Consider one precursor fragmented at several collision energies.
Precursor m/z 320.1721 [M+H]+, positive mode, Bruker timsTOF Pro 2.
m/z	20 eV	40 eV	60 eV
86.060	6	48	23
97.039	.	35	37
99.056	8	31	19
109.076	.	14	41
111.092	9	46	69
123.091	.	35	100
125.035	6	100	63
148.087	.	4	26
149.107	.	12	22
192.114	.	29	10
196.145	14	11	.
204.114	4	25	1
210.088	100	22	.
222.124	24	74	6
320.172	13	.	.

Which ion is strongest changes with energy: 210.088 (C9H12N3O3+) at the low end, 123.091 (C7H11N2+) at the high end.
Fragments	222.124 C11H16N3O2+, 210.088 C9H12N3O3+, 204.114 C11H14N3O+, 196.145 C10H18N3O+, 192.114 C10H14N3O+, 149.107 C9H13N2+, 148.087 C8H10N3+, 125.035 C5H5N2O2+
Formula	C15H21N5O3
Smiles	Cc1cc(NC(=O)NC2CCOC2c2c(C)nn(C)c2C)no1
Name	3-(5-methyl-1,2-oxazol-3-yl)-1-[(2R,3S)-2-(1,3,5-trimethyl-1H-pyrazol-4-yl)oxolan-3-yl]urea
